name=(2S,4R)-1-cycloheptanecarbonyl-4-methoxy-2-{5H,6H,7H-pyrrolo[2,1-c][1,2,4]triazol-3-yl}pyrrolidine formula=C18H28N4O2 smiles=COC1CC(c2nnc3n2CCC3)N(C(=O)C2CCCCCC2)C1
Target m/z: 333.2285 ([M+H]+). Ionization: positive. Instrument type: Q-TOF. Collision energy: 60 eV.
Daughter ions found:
over 30% | 110.0715 [C5H8N3+]
5 to 30% | 100.0762 [C5H10NO+] / 97.1013 [C7H13+] / 82.0401 [C3H4N3+] / 68.0496 [C4H6N+]
Collision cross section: 185.5
